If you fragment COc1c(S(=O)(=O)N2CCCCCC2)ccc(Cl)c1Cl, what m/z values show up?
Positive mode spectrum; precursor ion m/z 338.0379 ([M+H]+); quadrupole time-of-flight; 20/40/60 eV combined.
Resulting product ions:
Large (over 30%): m/z 98.0967 [C6H12N+],338.0383 [C13H18Cl2NO3S+],70.0654 [C4H8N+]
Medium (5 to 30%): m/z 238.9336 [C7H5Cl2O3S+],111.0001 [C6H4Cl+],190.9669,84.0810 [C5H10N+],159.9482 [C6H2Cl2O+]
